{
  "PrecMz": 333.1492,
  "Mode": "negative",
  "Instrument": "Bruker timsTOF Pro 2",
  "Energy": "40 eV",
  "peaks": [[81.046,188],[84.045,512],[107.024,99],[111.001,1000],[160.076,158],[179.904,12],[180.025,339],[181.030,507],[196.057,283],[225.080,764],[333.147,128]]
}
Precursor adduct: [M-H]-. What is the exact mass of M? 334.1560. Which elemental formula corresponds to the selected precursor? C17H22ClN4O-. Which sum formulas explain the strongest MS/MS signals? 180.025 C9H7ClNO-, 111.001 C6H4Cl-, 84.045 C4H6NO-. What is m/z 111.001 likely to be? C6H4Cl-. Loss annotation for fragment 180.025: C8H15N3. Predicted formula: C17H23ClN4O. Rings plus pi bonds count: 8. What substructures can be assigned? amide, tertiary amine, benzene ring, pyrazole, aryl chloride. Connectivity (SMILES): CCn1nccc1CN(C)CC(=O)NC(C)c1ccc(Cl)cc1. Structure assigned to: N-[1-(4-chlorophenyl)ethyl]-2-{[(1-ethyl-1H-pyrazol-5-yl)methyl](methyl)amino}acetamide.
